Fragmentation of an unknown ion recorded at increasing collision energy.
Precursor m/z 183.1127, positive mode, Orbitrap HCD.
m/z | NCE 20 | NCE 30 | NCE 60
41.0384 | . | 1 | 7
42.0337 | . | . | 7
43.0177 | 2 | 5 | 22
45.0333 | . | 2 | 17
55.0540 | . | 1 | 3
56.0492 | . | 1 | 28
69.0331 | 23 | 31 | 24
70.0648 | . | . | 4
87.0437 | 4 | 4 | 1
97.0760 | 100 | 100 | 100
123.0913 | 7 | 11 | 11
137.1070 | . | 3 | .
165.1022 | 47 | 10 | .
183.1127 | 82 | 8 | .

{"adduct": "[M+H]+", "formula": "C9H14N2O2", "smiles": "Cc1cc(C)n(C(C)CC(=O)O)n1"}
